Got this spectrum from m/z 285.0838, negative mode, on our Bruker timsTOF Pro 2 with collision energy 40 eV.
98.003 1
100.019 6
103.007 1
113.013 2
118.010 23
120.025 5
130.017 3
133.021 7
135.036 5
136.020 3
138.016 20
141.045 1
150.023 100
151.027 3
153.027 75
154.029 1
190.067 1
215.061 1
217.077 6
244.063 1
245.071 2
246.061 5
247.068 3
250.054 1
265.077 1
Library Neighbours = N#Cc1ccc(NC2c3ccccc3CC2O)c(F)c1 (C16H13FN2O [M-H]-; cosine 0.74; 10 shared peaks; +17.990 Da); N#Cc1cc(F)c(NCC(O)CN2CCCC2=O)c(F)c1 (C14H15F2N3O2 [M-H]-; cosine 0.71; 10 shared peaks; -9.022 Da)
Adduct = [M-H]-
Candidate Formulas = C16H12F2N2O (-2.4 ppm), C10H20ClFN2O2S (-2.5 ppm), C11H24ClO2PS (-4.3 ppm), C8H13F3N4O4 (+7.6 ppm); 41 CHNOPSFCl formulas within 10 ppm
Formula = C16H12F2N2O
Precursor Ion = C16H11F2N2O-
Fragments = 217.077 C15H9N2-; 153.027 C7H3F2N2-; 138.016 C7H2F2N-; 133.021 C7H2FN2-; 118.010 C7HFN-
Smiles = N#Cc1cc(F)c(NC2c3ccccc3CC2O)c(F)c1
